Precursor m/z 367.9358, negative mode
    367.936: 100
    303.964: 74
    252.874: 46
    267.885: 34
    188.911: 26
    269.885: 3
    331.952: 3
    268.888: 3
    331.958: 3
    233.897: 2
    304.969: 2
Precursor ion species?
[M-H]-
Predicted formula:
C11H13BrClNO4S
Which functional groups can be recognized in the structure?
carboxylic acid, sulfonamide, benzene ring, aryl chloride, aryl bromide
Structure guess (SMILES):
CC(C)C(NS(=O)(=O)c1cc(Br)ccc1Cl)C(=O)O
What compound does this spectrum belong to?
(2S)-2-(5-bromo-2-chlorobenzenesulfonamido)-3-methylbutanoic acid
Instrument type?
Bruker timsTOF Pro 2
Energy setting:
20 eV
CCS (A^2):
247.5
